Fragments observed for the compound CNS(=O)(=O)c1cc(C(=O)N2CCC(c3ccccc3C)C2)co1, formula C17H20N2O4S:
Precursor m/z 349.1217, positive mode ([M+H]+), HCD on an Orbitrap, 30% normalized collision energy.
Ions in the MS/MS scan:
188.0014	999	C6H6NO4S+
145.1012	583	C11H13+
349.1217	187	C17H21N2O4S+
105.0698	50	C8H9+
217.0280	42	C7H9N2O4S+
160.1123	42	C11H14N+
117.0699	27	C9H9+
257.0592	21	C10H13N2O4S+
